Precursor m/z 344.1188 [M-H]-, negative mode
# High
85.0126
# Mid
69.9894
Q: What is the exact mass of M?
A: 345.1259
Q: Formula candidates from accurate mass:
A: C16H19N5O2S (+0.4 ppm), C8H15F4N9O2 (-7.0 ppm), C13H23N5O2S2 (-9.4 ppm); 63 CHNOPSFCl formulas within 10 ppm
Q: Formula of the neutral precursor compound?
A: C16H19N5O2S
Q: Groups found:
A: amide; pyridine; piperidine
Q: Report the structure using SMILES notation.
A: CCc1nnsc1C(=O)NC1CCN(C(=O)c2ccncc2)CC1
Q: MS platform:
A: Bruker timsTOF Pro 2
Q: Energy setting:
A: 40 eV
Q: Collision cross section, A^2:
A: 186.5
